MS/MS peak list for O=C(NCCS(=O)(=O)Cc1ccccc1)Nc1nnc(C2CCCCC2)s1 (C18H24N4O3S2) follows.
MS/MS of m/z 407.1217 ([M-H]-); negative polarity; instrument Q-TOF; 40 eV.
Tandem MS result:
182.0757:100% "C8H12N3S-"; 155.0170:6% "C7H7O2S-"; 72.9863:8%
